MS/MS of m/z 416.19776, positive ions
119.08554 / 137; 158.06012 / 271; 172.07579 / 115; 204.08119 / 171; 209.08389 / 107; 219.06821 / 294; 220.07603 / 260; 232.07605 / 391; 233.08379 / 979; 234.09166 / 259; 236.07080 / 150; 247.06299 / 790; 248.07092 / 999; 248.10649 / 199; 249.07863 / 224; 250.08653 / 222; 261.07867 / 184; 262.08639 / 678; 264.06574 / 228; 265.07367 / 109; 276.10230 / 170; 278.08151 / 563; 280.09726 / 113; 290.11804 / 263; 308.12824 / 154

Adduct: [M+H]+
Candidate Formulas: C12H24F3N9O4 (+0.4 ppm), C25H25N3O3 (+2.1 ppm), C15H26FN9O2S (-2.3 ppm), C14H33N5O5S2 (-4.4 ppm); 54 CHNOPSFCl formulas within 5 ppm
Formula: C25H25N3O3
Smiles: CCOc1cc(C(Nc2cc(C)ccn2)c2ccc3cccnc3c2O)ccc1OC
Instrument: Orbitrap ID-X
Collision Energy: NCE 60%
